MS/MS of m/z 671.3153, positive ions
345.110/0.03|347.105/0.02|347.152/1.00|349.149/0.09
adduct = [2M+Na]+
neutral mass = 324.1620
formula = C15H24N4O2S
instrument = Bruker timsTOF Pro 2
collision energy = stepped 20/40/60 eV
ccs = 258.2
